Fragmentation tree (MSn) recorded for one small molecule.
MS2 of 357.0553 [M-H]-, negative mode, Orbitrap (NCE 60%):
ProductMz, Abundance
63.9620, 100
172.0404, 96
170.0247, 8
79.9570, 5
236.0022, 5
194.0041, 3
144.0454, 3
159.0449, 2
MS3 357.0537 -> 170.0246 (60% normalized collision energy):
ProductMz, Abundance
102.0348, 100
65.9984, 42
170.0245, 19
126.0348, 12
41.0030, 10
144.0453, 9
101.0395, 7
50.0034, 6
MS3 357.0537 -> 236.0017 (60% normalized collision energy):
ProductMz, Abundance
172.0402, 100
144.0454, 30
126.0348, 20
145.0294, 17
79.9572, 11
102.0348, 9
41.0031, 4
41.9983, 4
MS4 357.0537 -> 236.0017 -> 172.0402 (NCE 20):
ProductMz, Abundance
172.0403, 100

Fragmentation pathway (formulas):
C17H13N2O5S- -(C7H7NO)-> C10H6NO4S-
1. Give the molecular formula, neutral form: C17H14N2O5S
2. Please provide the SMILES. Cc1ccc(O)c(N=Nc2c(O)cc(S(=O)(=O)O)c3ccccc23)c1
3. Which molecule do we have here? Calmagite
